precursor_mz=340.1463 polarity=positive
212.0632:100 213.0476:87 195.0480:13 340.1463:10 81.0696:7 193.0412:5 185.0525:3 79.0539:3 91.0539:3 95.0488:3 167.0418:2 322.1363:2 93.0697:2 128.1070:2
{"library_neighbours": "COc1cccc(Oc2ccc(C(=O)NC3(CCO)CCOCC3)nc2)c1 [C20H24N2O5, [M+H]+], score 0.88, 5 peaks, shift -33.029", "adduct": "[M+H]+", "formula": "C16H19F2N3O3", "fragments": "212.0632 C9H8F2N3O+, 81.0696 C6H9+", "smiles": "O=C(NC1(CCO)CCOCC1)c1cccc2[nH]c(C(F)F)nc12", "instrument": "Orbitrap ID-X", "collision_energy": "stepped or merged NCE 15/20/30/60"}
